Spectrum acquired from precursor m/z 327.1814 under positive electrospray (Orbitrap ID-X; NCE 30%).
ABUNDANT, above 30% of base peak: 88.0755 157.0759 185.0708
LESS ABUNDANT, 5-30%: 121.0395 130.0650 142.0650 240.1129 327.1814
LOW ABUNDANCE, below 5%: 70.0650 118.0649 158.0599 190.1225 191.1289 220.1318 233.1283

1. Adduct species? [M+H]+
2. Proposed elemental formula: C18H22N4O2
3. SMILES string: C1CN(C(CNc2oc(CC)nc2C#N)c2ccccc2)CCO1
4. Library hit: 2-ethyl-5-{[2-(morpholin-4-yl)-2-phenylethyl]amino}-1,3-oxazole-4-carbonitrile
